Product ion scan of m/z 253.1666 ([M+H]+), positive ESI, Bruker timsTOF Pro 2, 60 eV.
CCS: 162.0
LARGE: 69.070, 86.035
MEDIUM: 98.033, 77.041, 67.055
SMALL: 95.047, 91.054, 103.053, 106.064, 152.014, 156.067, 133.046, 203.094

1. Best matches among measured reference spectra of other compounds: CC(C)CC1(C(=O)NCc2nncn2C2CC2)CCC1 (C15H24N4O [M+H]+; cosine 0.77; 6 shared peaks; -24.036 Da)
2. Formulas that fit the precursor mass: C12H20N4O2 (+2.8 ppm), C10H25N2O3P (-3.8 ppm), C11H24O6 (+8.1 ppm); 6 CHNOPSFCl formulas within 10 ppm
3. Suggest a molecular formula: C12H20N4O2
4. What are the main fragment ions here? 98.033 C3H4N3O+, 86.035 C2H4N3O+, 69.070 C5H9+
5. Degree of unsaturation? 5
6. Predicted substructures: amide
7. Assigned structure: CC1(C(=O)NCc2nnc(N)o2)CCCCCC1
